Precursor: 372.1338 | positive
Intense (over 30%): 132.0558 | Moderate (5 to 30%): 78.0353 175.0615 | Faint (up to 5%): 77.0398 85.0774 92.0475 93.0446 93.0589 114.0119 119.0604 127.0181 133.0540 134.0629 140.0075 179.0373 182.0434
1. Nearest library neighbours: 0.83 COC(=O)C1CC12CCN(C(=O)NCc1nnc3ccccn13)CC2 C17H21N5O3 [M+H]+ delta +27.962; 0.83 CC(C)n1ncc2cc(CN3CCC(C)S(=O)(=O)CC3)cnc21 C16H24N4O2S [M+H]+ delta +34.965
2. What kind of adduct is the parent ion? [M+H]+
3. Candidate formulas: C18H21F3NO2P (+0.9 ppm), C17H18ClN7O (+1.0 ppm), C12H23F2N5O2S2 (+1.1 ppm), C13H19FN7O3P (-1.6 ppm), C17H23F2N3S2 (-9.8 ppm); 97 CHNOPSFCl formulas within 10 ppm
4. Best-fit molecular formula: C17H18ClN7O
5. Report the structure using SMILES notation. O=C(NCc1nnc2ccccn12)N1CCN(c2ccncc2Cl)CC1
6. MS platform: Bruker timsTOF Pro 2
7. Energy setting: 60 eV
8. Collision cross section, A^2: 176.8
